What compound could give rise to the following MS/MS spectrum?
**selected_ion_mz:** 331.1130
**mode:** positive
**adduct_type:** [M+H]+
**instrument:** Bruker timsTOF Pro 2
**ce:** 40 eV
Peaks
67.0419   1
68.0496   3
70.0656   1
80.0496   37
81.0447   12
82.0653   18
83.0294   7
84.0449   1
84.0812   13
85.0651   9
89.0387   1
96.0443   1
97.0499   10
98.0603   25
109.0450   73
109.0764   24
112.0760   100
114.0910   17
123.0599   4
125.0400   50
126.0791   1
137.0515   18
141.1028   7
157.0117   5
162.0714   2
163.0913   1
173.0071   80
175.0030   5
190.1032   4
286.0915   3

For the [M+H]+ case the neutral comes to 331.1130 - 1.0073 = 330.1057 Da.
Within 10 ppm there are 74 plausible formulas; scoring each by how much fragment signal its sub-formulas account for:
C12H13F3N6O2 +1.6 ppm, 92%
C14H19FN2O4S +2.3 ppm, 92%
C8H20FN6O3PS +5.5 ppm, 89%
Tie-break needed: C14H19FN2O4S = C12H13F3N6O2 on fragment coverage. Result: C14H19FN2O4S (+2.3 ppm, RDBE 6).
With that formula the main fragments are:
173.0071 C7H6FO2S+, loss of C7H14N2O2
112.0760 C6H10NO+, loss of C8H10FNO3S
109.0450 C7H6F+, loss of C7H14N2O4S; fluorobenzyl
98.0603 C5H8NO+, loss of C9H12FNO3S
80.0496 C5H6N+, loss of C9H14FNO4S
Rough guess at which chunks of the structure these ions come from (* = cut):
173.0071 *S(=O)(=O)c1ccc(C)cc1F
112.0760 *N1CCCC1(*)COC
109.0450 *c1ccc(C)cc1F
Annotation: COCC1(C(N)=O)CCCN1S(=O)(=O)c1ccc(C)cc1F, C14H19FN2O4S
